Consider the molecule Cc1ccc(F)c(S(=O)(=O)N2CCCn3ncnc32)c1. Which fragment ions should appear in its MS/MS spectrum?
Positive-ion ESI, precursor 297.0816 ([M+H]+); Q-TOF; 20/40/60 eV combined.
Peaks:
+++ [over 30%] | 123.0675 124.0747 297.0819 [C12H14FN4O2S+]
++ [5 to 30%] | 70.0404 [C2H4N3+] 82.0403 [C3H4N3+] 84.0558 [C3H6N3+] 96.0563 97.0639 109.0516
CCS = 157.6
